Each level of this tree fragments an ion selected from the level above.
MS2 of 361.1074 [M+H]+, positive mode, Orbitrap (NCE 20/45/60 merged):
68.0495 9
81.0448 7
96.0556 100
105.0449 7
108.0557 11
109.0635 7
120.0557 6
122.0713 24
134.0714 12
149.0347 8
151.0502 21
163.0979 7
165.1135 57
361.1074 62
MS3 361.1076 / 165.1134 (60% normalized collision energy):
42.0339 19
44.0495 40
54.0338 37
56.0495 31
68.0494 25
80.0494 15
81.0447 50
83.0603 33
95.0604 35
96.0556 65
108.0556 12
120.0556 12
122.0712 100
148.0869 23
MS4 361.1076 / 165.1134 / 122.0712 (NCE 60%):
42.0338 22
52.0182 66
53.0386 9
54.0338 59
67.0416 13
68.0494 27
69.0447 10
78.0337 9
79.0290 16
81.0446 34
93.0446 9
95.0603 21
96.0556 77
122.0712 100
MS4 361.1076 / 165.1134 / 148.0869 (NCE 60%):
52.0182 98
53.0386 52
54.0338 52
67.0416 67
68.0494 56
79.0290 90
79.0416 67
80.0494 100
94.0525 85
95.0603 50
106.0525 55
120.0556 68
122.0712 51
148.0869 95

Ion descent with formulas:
C15H17N6O3S+, minus C7H4N2O3S gives C8H13N4+, minus C2H5N gives C6H8N3+
C15H17N6O3S+, minus C7H4N2O3S gives C8H13N4+, minus H3N gives C8H10N3+
FORMULA: C15H16N6O3S
SMILES: O=c1[nH]c2ccc(S(=O)(=O)N3CCN(c4cccnn4)CC3)cc2[nH]1
